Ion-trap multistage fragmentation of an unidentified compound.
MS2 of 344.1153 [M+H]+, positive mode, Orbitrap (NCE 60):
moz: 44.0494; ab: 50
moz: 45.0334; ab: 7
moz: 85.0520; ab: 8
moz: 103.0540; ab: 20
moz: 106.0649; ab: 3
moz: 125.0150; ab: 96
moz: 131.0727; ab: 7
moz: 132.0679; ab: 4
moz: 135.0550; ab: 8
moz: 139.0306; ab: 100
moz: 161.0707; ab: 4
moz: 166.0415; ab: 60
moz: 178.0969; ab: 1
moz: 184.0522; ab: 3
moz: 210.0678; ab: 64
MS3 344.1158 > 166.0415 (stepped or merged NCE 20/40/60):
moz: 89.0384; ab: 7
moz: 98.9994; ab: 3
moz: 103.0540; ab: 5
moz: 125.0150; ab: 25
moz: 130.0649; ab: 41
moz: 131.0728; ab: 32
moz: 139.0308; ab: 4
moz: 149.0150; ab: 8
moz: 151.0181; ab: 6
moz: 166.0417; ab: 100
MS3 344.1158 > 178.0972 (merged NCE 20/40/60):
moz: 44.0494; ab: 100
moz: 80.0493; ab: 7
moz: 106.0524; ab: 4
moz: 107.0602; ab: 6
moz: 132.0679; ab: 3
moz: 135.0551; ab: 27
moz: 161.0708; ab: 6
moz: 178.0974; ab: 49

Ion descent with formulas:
C18H19ClN3O2+ -(C9H10N2O2)-> C9H9ClN+
C18H19ClN3O2+ -(C9H7ClO)-> C9H12N3O+
Which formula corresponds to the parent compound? C18H18ClN3O2. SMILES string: C(Cn1cc(-c2ccoc2)cn1)NC(=O)CCc1cccc(Cl)c1.
